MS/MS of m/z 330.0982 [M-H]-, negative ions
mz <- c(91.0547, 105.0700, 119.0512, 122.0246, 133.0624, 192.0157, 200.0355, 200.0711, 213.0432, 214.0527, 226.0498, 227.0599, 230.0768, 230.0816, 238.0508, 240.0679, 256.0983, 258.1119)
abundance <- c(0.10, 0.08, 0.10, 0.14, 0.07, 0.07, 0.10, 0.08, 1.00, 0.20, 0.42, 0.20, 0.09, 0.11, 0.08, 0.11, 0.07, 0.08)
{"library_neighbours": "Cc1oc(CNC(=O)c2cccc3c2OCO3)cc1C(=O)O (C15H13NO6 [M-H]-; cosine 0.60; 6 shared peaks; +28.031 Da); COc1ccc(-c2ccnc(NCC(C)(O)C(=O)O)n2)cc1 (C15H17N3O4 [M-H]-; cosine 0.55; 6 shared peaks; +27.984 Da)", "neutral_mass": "331.1056", "formula": "C17H17NO6", "precursor_ion": "C17H16NO6-", "fragments": "240.0679 C14H10NO3-, 214.0527 C12H8NO3-, 213.0432 C12H7NO3-, 122.0246 C6H4NO2-, 119.0512 C8H7O-", "rdbe": "10", "smiles": "O=C(NCc1cc(C(=O)O)c(C)o1)c1ccc2c(c1)OCCCO2", "instrument": "Bruker timsTOF Pro 2", "collision_energy": "40 eV", "ccs": "192.3"}
